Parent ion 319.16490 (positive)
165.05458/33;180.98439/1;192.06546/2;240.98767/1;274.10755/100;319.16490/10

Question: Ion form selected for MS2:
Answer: [M+H]+
Question: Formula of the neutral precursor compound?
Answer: C17H22N2O4
Question: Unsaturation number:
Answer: 8
Question: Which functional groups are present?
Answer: amide; methoxy; tertiary amine; benzene ring; furan
Question: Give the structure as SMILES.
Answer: c1ccc(C(CNC(=O)c2cc(OC)cc(OC)c2)N(C)C)o1
Question: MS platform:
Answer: Orbitrap ID-X
Question: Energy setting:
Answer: NCE 15
